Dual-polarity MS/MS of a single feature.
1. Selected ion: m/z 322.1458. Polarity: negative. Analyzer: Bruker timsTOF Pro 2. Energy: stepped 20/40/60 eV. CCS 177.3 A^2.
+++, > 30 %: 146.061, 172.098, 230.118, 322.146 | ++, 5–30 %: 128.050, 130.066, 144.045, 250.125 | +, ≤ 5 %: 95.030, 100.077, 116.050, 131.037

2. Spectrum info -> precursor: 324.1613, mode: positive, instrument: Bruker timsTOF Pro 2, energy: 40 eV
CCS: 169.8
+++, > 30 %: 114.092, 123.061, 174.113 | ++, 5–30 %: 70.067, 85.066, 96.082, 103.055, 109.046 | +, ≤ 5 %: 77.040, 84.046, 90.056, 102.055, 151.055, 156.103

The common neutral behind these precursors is 323.1531 from 322.1458 as [M-H]-, 323.1540 from 324.1613 as [M+H]+.
Q: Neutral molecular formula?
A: C17H22FNO4
Q: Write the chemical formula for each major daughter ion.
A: from the [M-H]- precursor, 230.118 C14H16NO2-; 172.098 C8H14NO3-; 146.061 C9H8NO-; 144.045 C9H6NO-; 130.066 C9H8N-
Q: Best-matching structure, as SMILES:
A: O=C(O)CCN(CC1CCCO1)C(=O)CCc1ccccc1F
